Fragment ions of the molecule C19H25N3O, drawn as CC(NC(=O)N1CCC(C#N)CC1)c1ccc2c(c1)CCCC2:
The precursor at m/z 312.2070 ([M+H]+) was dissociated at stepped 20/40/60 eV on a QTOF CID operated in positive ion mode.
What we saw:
91.0545 78 C7H7+
115.0546 69 C9H7+
117.0703 468 C9H9+
129.0704 29 C10H9+
130.0777 35 C10H10+
131.0860 130 C10H11+
137.0713 114 C7H9N2O+
154.0980 80 C7H12N3O+
159.1175 999 C12H15+
180.1136 41 C9H14N3O+
312.2076 53 C19H26N3O+
CCS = 184.1
